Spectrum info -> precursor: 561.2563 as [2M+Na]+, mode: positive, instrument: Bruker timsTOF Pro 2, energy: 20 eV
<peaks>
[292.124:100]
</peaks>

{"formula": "C13H17F2N3O"}
